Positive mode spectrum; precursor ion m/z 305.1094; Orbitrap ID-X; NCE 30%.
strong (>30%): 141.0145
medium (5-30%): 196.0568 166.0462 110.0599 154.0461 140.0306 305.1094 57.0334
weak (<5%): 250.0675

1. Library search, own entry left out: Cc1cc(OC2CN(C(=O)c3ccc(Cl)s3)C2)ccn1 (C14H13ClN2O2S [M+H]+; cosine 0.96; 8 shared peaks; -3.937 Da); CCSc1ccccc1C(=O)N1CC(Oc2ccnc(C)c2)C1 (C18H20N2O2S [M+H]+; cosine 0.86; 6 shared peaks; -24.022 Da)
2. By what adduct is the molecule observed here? [M+H]+
3. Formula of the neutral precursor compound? C16H14F2N2O2
